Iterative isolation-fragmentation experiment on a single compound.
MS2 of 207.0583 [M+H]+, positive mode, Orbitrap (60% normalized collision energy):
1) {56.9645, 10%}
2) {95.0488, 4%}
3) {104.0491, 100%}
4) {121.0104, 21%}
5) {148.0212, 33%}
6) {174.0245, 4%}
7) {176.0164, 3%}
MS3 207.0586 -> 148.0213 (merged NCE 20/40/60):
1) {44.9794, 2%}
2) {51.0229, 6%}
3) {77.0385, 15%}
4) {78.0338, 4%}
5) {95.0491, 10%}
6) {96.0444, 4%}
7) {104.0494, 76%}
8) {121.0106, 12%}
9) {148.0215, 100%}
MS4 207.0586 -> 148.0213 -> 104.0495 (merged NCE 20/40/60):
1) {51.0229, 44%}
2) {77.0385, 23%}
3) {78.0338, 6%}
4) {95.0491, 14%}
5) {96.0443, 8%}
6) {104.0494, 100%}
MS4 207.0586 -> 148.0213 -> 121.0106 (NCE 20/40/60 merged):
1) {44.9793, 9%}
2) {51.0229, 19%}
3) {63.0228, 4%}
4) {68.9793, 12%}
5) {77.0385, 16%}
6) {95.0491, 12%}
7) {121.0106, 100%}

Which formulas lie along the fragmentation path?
C10H11N2OS+ -(C2H5NO)-> C8H6NS+ -(CS)-> C7H6N+
C10H11N2OS+ -(C2H5NO)-> C8H6NS+ -(CHN)-> C7H5S+
formula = C10H10N2OS
smiles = n1(-c2ccsc2C(=O)NC)cccc1
